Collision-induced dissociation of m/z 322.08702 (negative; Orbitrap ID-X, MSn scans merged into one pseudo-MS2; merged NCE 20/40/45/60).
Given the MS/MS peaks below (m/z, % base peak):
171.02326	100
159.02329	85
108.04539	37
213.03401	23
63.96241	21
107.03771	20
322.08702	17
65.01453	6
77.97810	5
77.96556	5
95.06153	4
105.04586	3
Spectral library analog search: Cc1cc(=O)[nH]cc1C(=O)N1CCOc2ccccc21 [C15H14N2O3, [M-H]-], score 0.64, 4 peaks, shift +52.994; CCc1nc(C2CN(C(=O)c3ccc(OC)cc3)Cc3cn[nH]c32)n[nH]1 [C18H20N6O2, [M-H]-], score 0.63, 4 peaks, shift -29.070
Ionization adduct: [M-H]-
From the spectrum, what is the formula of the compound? C14H17N3O4S
Elucidated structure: N1C(C)=C(CCC(=O)Nc2ccc(O)cc2)C(C)=NS1(=O)=O
